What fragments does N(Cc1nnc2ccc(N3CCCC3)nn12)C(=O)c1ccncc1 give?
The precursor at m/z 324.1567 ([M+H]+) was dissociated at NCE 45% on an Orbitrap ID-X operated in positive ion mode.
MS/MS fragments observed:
324.156, int 3 = C16H18N7O+
202.109, int 100 = C10H12N5+
190.109, int 8 = C9H12N5+
123.044, int 35
106.029, int 4 = C6H4NO+
70.065, int 4 = C4H8N+
